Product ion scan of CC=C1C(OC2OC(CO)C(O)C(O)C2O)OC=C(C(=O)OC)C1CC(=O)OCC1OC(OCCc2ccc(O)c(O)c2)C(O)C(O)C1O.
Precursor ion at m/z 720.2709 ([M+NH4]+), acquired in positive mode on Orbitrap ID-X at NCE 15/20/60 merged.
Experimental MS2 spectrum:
#MZ | Abundance | Ion
165.0544 | 100 | C9H9O3+
151.0389 | 57 | C8H7O3+
225.0754 | 56 | C11H13O5+
369.1172 | 53 | C17H21O9+
95.0490 | 44 | C6H7O+
123.0439 | 16 | C7H7O2+
387.1281 | 12 | C17H23O10+
505.1690 | 10 | C25H29O11+
